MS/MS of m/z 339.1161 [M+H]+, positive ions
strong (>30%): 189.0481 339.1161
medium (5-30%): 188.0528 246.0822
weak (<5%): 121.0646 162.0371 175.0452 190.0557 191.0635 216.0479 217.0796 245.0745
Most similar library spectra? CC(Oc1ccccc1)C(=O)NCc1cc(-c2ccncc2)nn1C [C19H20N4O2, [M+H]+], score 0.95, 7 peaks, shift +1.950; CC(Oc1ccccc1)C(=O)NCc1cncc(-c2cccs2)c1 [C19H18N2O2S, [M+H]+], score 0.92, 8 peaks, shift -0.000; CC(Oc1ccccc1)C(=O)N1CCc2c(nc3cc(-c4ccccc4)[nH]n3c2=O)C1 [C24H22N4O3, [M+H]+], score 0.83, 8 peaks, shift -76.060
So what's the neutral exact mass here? 338.1089
Candidate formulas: C10H22Cl2F2N4O2 (+0.1 ppm), C19H18N2O2S (-0.2 ppm), C12H15FN8OS (+4.3 ppm), C14H13F3N6O (-4.3 ppm); 39 CHNOPSFCl formulas within 5 ppm
Molecular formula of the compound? C19H18N2O2S
Does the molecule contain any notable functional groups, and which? amide; benzene ring; pyridine; thiophene
What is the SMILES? CC(Oc1ccccc1)C(=O)NCc1ccnc(-c2ccsc2)c1
Instrument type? Orbitrap ID-X
CE: stepped or merged NCE 20/45/60
